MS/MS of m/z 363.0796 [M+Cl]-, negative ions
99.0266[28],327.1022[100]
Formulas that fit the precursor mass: C15H16N6OS (-1.3 ppm), C14H26ClFOS2 (+1.3 ppm), C9H18ClF5N4O (+3.9 ppm), C13H22ClFO6 (+4.0 ppm), C12H22FO7P (+4.5 ppm); 35 CHNOPSFCl formulas within 5 ppm. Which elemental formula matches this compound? C15H16N6OS. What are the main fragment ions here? 327.1022 C15H15N6OS-. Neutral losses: ClH (hydrogen chloride) to 327.1022. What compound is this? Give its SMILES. Cc1cc(C(=O)NC2CN(c3ncnc4ccsc34)C2)n(C)n1. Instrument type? Orbitrap ID-X. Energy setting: stepped or merged NCE 15/20/60.
